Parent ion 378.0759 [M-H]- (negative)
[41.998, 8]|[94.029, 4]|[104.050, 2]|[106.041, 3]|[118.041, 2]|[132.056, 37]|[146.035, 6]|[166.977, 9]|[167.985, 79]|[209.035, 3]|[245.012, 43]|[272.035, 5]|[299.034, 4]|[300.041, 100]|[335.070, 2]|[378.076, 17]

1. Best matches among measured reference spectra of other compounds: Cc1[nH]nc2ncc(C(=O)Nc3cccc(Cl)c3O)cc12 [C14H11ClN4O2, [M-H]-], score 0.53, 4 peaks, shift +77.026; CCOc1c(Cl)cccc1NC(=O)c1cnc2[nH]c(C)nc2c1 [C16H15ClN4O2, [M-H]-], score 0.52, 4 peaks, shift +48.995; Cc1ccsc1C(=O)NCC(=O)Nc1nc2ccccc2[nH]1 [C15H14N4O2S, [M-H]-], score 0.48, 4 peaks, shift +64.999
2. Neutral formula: C19H14ClN5O2
3. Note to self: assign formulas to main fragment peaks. 300.041 C14H9ClN4O2-; 245.012 C12H6ClN2O2-; 167.985 C7H3ClNO2-
4. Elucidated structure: Cc1[nH]nc2ncc(C(=O)Nc3ccc(Oc4ccncc4)c(Cl)c3)cc12
5. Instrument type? Orbitrap ID-X
6. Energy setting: NCE 45
